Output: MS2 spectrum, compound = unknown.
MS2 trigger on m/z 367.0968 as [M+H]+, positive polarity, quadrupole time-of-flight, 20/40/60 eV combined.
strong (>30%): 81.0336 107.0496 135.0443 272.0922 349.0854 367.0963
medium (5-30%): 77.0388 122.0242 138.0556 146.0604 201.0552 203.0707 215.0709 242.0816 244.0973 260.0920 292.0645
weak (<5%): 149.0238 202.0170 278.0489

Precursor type [M+H]+; M(neutral) = 367.0968 - 1.0073 = 366.0895 Da.
Accurate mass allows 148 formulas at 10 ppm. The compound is C16H18N2O6S (+2.6 ppm, 9 rings plus double bonds).
Fragment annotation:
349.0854 C16H17N2O5S+, loss of water (H2O)
292.0645 C14H14NO4S+, loss of C2H5NO2
272.0922 C15H14NO4+, loss of CH5NO2S
260.0920 C14H14NO4+, loss of C2H5NO2S
135.0443 C8H7O2+, loss of C8H12N2O4S
107.0496 C7H7O+, loss of C9H12N2O5S
81.0336 C5H5O+, loss of C11H14N2O5S
Parts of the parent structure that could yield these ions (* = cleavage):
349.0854 *C(=O)c1ccc(CN(C)C(=O)c2ccc(CNS(C)(=O)=O)o2)cc1
272.0922 *Cc1ccc(C(=O)N(C)Cc2ccc(C(=O)O)cc2)o1
260.0920 *c1ccc(C(=O)N(C)Cc2ccc(C(=O)O)cc2)o1
135.0443 *Cc1ccc(C(=O)O)cc1
The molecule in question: 4-({1-[5-(methanesulfonamidomethyl)furan-2-yl]-N-methylformamido}methyl)benzoic acid (C16H18N2O6S), SMILES C(=O)(O)c1ccc(CN(C)C(=O)c2ccc(CNS(C)(=O)=O)o2)cc1.
